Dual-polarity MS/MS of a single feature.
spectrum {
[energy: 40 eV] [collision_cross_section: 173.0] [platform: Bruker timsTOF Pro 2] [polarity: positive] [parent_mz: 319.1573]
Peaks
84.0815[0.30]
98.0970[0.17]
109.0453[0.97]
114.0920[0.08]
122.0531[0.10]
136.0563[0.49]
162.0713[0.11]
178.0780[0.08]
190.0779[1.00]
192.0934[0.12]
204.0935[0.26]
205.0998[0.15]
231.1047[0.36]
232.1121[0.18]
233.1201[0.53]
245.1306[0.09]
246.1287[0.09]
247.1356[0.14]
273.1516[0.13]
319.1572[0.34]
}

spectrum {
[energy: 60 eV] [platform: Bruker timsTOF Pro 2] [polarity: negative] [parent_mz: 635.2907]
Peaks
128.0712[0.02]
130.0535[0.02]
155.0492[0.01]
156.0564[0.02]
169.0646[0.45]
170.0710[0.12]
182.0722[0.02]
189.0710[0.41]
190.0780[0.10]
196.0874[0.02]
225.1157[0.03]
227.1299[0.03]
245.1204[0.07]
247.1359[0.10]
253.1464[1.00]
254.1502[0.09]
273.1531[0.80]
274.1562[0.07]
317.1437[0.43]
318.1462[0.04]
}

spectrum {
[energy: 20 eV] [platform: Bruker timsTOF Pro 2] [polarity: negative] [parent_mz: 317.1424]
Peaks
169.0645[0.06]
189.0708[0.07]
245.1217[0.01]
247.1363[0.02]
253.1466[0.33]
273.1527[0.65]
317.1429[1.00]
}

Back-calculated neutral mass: 318.1500 from 319.1573 as [M+H]+, 318.1490 from 635.2907 as [2M-H]-, 318.1497 from 317.1424 as [M-H]-.
What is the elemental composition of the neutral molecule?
C16H19FN4O2
Interpreted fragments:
from the [M-H]- precursor, 273.1527 C15H18FN4-
Inferred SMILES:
CCC(C(=O)O)N1CCn2c(Cc3ccccc3F)nnc2C1
